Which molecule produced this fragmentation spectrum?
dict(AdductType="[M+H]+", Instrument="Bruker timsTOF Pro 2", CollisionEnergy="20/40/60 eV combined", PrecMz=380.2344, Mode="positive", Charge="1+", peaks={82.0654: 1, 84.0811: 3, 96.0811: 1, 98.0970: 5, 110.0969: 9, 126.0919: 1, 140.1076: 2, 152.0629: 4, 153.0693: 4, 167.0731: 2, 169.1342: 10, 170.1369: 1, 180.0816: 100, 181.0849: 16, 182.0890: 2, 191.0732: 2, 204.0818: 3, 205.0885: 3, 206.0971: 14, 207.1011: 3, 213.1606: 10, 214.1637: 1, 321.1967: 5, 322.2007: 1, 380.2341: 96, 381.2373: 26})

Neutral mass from [M+H]+: 380.2344 - 1.0073 = 379.2271 Da.
10 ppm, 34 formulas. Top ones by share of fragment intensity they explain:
C14H31FN7O2P +2.7 ppm, 81%
C23H29N3O2 +3.0 ppm, 86%
C28H29N -7.6 ppm, 66%
Fragment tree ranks C23H29N3O2 first (+3.0 ppm, RDBE 11).
Product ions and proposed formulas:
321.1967 C21H25N2O+, loss of C2H5NO
213.1606 C11H21N2O2+, loss of C12H9N
206.0971 C15H12N+, loss of C8H18N2O2
180.0816 C13H10N+, loss of C10H20N2O2
169.1342 C9H17N2O+, loss of C14H13NO
110.0969 C7H12N+, loss of C16H18N2O2
98.0970 C6H12N+, loss of C17H18N2O2
Parts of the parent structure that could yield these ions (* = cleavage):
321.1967 *CC1CCN(CC(O)Cn2c3ccccc3c3ccccc32)CC1
213.1606 *CC(O)CN1CCC(CNC(C)=O)CC1
206.0971 *CC(*)Cn1c2ccccc2c2ccccc21
180.0816 *Cn1c2ccccc2c2ccccc21
It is N-({1-[3-(9H-carbazol-9-yl)-2-hydroxypropyl]piperidin-4-yl}methyl)acetamide, C23H29N3O2; SMILES string CC(=O)NCC1CCN(CC(O)Cn2c3ccccc3c3ccccc32)CC1.
